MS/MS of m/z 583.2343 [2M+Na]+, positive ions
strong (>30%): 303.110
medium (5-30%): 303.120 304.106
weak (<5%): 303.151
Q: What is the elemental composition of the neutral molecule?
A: C14H17FN2O3
Q: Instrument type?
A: Bruker timsTOF Pro 2
Q: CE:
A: 20 eV
Q: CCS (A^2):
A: 237.5
